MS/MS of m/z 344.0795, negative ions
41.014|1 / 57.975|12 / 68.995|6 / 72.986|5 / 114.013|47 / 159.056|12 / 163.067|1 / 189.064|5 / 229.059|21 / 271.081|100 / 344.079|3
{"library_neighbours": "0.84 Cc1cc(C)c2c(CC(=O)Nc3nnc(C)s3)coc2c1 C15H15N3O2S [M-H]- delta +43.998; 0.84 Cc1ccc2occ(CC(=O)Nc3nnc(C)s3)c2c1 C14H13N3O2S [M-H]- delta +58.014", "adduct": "[M-H]-", "formula": "C13H14F3N5OS", "smiles": "Cc1nnc(NC(=O)Cn2nc(C(F)(F)F)c3c2CCCC3)s1", "instrument": "Orbitrap ID-X", "collision_energy": "NCE 45"}
